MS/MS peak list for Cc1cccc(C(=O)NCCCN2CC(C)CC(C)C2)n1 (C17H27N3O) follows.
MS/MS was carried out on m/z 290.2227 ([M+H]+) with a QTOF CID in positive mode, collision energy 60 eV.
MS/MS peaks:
Dominant: 92.051 [C6H6N+]. Intermediate: 119.061 [C7H7N2+]; 120.045 [C7H6NO+]; 149.072 [C8H9N2O+].
